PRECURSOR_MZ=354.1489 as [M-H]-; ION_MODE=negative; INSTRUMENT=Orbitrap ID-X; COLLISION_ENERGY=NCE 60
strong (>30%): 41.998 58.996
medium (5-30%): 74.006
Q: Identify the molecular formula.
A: C16H25N3O4S
Q: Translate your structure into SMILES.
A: O=C(NC1CSC(C(=O)O)C1)C1CCN(C(=O)N2CCCC2)CC1
Q: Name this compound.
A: rac-(2R,4R)-4-[1-(pyrrolidine-1-carbonyl)piperidine-4-amido]thiolane-2-carboxylic acid
